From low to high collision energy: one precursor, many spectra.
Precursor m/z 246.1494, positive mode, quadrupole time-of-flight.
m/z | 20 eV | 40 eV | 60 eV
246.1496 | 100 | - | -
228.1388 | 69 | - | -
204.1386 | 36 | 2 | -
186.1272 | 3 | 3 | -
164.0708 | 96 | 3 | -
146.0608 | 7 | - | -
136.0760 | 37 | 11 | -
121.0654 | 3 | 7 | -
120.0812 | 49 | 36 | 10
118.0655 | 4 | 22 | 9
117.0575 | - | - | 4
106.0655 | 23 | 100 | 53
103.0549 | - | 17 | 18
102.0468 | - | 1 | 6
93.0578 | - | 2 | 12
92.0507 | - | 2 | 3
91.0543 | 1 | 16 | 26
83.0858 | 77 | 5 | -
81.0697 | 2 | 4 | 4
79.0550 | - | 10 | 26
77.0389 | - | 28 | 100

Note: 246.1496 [C15H20NO2+] is the top peak at low CE, replaced by 77.0389 [C6H5+] once the energy is high.
{"adduct": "[M+H-H2O]+", "fragments": "228.1388 C15H18NO+; 204.1386 C13H18NO+; 164.0708 C9H10NO2+; 136.0760 C8H10NO+; 120.0812 C8H10N+; 118.0655 C8H8N+; 106.0655 C7H8N+; 103.0549 C8H7+", "formula": "C15H21NO3", "smiles": "O=C(CC1(O)CCCC1)Nc1ccc(CCO)cc1"}
